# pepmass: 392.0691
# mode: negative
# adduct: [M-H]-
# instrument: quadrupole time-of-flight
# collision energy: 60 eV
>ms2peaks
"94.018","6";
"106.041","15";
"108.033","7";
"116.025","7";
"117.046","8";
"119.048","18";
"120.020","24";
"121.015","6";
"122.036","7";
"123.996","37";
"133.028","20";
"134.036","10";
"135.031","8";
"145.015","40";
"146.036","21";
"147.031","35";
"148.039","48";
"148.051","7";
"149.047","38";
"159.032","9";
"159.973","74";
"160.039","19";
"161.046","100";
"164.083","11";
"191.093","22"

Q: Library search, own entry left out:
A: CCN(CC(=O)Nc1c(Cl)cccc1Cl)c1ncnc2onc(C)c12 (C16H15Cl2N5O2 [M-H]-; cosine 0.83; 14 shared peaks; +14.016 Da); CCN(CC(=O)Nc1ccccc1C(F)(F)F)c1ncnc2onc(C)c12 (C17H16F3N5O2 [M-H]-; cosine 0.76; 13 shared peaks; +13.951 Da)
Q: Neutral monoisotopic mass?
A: 393.0759
Q: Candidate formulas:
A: C16H8F5N7 (+0.6 ppm), C17H17Cl2N5O2 (+1.1 ppm), C14H10F3N9S (+8.1 ppm), C17H22ClF2NOS2 (-9.1 ppm); 179 CHNOPSFCl formulas within 10 ppm
Q: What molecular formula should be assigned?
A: C17H17Cl2N5O2
Q: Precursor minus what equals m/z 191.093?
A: C8H5Cl2NO
Q: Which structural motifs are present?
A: amide, benzene ring, pyrimidine, aryl chloride
Q: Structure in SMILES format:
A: c1(NC(=O)CN(CCC)c2ncnc3onc(C)c23)ccc(Cl)cc1Cl
